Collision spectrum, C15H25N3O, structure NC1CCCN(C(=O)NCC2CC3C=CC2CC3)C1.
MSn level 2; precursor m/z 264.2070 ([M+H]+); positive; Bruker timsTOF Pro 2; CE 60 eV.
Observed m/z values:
# +++ (above 30% of base peak)
84.081, 82.065
# ++ (5-30%)
77.039, 79.054, 93.070, 91.054, 70.066, 99.092, 67.054, 100.076, 67.042
# + (below 5%)
84.045, 65.039, 127.087, 80.049, 82.029
